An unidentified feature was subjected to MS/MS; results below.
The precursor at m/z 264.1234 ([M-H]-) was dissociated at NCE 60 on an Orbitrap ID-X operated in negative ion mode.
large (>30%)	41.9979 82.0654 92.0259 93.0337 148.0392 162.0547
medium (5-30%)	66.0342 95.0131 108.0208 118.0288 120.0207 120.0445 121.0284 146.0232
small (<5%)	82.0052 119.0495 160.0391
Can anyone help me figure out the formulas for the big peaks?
162.0547 C9H8NO2-; 148.0392 C8H6NO2-; 93.0337 C6H5O-; 92.0259 C6H4O-; 41.9979 CNO-
Which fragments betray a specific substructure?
41.9979 = cyanate
Which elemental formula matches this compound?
C14H19NO4
Determine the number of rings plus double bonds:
6
What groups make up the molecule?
carboxylic acid; amide; methoxy; benzene ring
Structural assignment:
O(C)c1ccc(C(=O)NC(CC(C)C)C(=O)O)cc1
